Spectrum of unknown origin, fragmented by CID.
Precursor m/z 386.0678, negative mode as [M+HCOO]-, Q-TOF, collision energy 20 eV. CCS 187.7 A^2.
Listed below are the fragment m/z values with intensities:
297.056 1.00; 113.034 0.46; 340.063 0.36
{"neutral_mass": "341.0698", "precursor_ion": "C16H18Cl2N3O4-", "fragments": "340.063 C15H16Cl2N3O2-, 297.056 C14H15Cl2N2O-, 113.034 C4H5N2O2-", "neutral_losses": "CH2O2 (formic acid from the adduct) to 340.063", "formula": "C15H17Cl2N3O2", "rdbe": "8", "groups": "amide, urea, benzene ring, aryl chloride", "smiles": "CC(NC(N)=O)C(=O)N1CC=C(c2ccc(Cl)c(Cl)c2)CC1"}
